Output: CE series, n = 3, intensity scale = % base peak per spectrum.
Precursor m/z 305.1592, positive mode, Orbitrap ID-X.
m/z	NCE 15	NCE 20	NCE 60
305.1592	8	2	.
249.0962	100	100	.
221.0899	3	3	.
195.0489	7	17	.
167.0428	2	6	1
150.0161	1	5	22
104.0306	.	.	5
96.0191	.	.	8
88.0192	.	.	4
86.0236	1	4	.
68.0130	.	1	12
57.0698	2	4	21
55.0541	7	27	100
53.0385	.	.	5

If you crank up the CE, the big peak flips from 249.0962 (C9H12F3N4O+) to 55.0541 (C4H7+).
Determine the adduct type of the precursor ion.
[M+H]+
Major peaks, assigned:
249.0962 C9H12F3N4O+; 195.0489 C5H6F3N4O+; 150.0161 C5H3F3NO+; 57.0698 C4H9+; 55.0541 C4H7+
What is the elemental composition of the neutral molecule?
C13H19F3N4O
Canonical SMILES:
CC(C)(C)n1cc(C(=O)N(CC(F)(F)F)C2CCC2)nn1
